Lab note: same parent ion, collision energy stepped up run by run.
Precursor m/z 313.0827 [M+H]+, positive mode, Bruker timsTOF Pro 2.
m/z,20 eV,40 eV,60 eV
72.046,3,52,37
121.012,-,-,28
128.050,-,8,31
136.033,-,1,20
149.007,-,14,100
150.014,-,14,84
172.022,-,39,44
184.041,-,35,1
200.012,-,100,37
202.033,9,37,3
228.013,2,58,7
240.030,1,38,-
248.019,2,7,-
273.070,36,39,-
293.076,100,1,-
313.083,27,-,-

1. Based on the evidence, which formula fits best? C14H14F2N2O2S
2. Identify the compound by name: 2-{4-[2-(difluoromethoxy)phenyl]-1,3-thiazol-2-yl}-N,N-dimethylacetamide
3. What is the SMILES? c1(-c2csc(CC(=O)N(C)C)n2)ccccc1OC(F)F
